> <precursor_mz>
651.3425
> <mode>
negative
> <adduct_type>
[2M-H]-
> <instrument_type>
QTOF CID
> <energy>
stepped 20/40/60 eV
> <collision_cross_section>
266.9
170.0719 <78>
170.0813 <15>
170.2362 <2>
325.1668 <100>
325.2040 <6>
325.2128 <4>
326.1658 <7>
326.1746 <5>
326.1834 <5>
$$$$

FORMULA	C18H22N4O2
SMILES	CC(NC(=O)Nc1cnc(-c2ccccc2)nc1)C1CCOCC1
NAME	1-[1-(oxan-4-yl)ethyl]-3-(2-phenylpyrimidin-5-yl)urea
